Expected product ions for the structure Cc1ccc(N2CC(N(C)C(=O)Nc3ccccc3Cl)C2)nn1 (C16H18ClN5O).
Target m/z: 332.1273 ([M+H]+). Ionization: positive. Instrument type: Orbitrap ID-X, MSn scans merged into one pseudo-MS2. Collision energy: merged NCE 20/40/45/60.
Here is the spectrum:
133.076; 1.00
174.103; 0.37
78.034; 0.26
96.044; 0.17
204.113; 0.11
51.023; 0.08
119.060; 0.07
132.068; 0.06
131.060; 0.06
106.065; 0.06
107.060; 0.05
